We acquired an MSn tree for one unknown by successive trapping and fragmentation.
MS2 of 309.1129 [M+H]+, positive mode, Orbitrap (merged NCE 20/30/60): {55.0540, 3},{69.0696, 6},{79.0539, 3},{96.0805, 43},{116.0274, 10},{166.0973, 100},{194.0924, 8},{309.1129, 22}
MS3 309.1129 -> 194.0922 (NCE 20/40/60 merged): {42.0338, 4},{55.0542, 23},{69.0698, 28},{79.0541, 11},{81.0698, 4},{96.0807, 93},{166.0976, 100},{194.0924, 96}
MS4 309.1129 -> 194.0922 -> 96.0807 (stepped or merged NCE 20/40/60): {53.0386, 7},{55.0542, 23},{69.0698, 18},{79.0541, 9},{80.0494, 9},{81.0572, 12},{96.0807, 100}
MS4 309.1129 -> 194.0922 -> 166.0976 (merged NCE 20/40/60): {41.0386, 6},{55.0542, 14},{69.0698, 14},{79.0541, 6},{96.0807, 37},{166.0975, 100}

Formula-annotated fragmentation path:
C12H17N6O2S+ -(C3H5N3S)-> C9H12N3O2+ -(CO)-> C8H12N3O+
FORMULA	C12H16N6O2S
SMILES	c1(C)nnc(NC(=O)Cn2nc3n(c2=O)CCCCC3)s1
